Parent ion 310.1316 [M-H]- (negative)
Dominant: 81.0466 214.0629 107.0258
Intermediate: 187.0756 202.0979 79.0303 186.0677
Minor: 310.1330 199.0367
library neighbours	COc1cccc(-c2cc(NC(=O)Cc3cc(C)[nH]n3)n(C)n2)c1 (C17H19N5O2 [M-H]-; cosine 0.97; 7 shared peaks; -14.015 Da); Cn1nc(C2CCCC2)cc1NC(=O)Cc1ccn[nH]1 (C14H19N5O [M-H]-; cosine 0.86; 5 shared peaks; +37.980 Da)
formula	C16H17N5O2
groups	amide; methoxy; benzene ring; pyrazole
smiles	COc1cccc(-c2cc(NC(=O)Cc3ccn[nH]3)n(C)n2)c1
instrument	Bruker timsTOF Pro 2
collision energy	40 eV
ccs	181.3
